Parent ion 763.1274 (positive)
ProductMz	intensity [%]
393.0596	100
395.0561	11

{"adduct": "[2M+Na]+", "formula": "C17H14ClF3N2O2", "instrument": "Bruker timsTOF Pro 2", "collision_energy": "40 eV", "ccs": "265.4"}
